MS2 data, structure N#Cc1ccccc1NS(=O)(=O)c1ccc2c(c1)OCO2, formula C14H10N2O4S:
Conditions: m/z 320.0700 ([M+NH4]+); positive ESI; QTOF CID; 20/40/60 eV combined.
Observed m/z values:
HIGH:
121.029 [C7H5O2+], 122.037, 184.991 [C7H5O4S+]
MID:
153.058, 183.037, 184.101, 239.076, 239.084
LOW:
137.021
CCS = 171.2
